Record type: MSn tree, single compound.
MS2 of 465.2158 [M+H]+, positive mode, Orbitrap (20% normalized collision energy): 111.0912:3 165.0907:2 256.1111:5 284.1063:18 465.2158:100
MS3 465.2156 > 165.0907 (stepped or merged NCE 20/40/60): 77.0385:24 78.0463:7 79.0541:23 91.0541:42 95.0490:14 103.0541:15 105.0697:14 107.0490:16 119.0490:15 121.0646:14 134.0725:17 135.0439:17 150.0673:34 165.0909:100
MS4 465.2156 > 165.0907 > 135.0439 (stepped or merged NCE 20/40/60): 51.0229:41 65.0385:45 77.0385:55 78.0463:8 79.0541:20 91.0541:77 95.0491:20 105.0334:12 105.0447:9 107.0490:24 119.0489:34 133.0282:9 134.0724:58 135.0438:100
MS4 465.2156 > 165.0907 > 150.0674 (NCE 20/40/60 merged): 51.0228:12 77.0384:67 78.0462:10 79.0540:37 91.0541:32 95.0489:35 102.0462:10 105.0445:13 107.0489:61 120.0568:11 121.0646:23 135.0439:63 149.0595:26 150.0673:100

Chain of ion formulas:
C22H33N4O5S+ -(C12H20N4O3S)-> C10H13O2+ -(C2H6)-> C8H7O2+
C22H33N4O5S+ -(C12H20N4O3S)-> C10H13O2+ -(CH3)-> C9H10O2+
Question: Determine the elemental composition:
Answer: C22H32N4O5S
Question: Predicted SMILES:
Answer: COc1ccc(CCNC(=O)C2CCN(S(=O)(=O)c3cn(C(C)C)cn3)CC2)cc1OC
Question: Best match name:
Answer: N-[2-(3,4-DIMETHOXYPHENYL)ETHYL]-1-{[1-(PROPAN-2-YL)-1H-IMIDAZOL-4-YL]SULFONYL}PIPERIDINE-4-CARBOXAMIDE
